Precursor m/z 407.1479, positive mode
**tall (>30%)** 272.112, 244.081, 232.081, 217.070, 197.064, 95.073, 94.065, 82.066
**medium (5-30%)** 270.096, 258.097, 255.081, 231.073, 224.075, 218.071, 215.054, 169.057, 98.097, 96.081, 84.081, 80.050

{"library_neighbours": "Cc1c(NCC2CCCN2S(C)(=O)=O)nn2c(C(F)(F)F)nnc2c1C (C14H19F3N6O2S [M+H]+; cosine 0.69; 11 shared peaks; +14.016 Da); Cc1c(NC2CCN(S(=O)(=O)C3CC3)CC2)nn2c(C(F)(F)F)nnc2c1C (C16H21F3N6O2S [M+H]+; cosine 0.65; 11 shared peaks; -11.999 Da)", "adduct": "[M+H]+", "formula": "C15H21F3N6O2S", "smiles": "Cc1c(NCC2CCN(S(C)(=O)=O)CC2)nn2c(C(F)(F)F)nnc2c1C", "instrument": "Bruker timsTOF Pro 2", "collision_energy": "60 eV", "ccs": "181.7"}
